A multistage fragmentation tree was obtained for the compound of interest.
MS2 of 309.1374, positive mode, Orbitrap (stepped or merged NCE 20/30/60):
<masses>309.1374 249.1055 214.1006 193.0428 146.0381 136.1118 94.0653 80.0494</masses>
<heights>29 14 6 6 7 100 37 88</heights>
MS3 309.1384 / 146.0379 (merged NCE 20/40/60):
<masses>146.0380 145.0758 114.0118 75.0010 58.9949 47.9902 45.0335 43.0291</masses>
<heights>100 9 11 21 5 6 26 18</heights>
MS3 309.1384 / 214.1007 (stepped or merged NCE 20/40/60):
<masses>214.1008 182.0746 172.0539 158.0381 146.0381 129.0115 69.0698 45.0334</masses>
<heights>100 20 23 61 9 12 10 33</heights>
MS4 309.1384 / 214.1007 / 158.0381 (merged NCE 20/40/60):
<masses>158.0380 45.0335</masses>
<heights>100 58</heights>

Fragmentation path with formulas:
C14H21N4O2S+, minus C10H13NO gives C4H8N3OS+
C14H21N4O2S+, minus C5H5NO gives C9H16N3OS+, minus C4H8 gives C5H8N3OS+
Adduct	[M+H]+
Formula	C14H20N4O2S
Smiles	COCc1nnc(NC(=O)C(CC(C)C)n2cccc2)s1
